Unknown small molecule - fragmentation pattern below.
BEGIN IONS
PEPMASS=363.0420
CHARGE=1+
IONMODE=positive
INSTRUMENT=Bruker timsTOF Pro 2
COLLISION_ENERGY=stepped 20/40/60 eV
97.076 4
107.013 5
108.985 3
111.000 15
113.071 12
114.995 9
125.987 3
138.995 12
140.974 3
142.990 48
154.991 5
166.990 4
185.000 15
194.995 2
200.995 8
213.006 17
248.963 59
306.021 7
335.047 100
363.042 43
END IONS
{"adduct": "[M+H]+", "neutral_mass": "362.0339", "precursor_ion": "C13H16ClN2O6S+", "fragments": "335.047 C12H16ClN2O5S+; 306.021 C11H13ClNO5S+; 248.963 C8H6ClO5S+; 185.000 C8H6ClO3+; 138.995 C7H4ClO+; 113.071 C5H9N2O+; 111.000 C6H4Cl+; 97.076 C5H9N2+", "neutral_losses": "CO (carbon monoxide) to 335.047", "formula": "C13H15ClN2O6S", "rdbe": "7", "groups": "carboxylic acid; lactam; sulfonamide; benzene ring; piperazine; aryl chloride", "smiles": "CC1CN(S(=O)(=O)c2ccc(OCC(=O)O)c(Cl)c2)CC(=O)N1", "name": "2-{2-chloro-4-[(3-methyl-5-oxopiperazin-1-yl)sulfonyl]phenoxy}acetic acid"}
